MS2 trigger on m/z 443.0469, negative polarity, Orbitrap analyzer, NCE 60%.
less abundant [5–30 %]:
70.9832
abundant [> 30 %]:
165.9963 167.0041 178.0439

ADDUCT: [M-H]-
FORMULA: C17H15F3N4O3S2
GROUPS: amide; sulfone; benzene ring; thiophene; trifluoromethyl
SMILES: Cc1nnc2sc(C(=O)NCc3ccc(S(=O)(=O)C(F)(F)F)cc3)c(N)c2c1C
